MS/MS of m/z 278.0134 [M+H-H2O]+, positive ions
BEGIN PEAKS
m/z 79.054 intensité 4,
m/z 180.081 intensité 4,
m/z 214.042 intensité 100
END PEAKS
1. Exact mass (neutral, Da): 295.0167
2. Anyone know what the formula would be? C14H11Cl2NO2
3. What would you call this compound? diclofenac
4. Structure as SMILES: O=C(O)Cc1ccccc1Nc1c(Cl)cccc1Cl
5. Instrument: Orbitrap ID-X
6. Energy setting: NCE 60
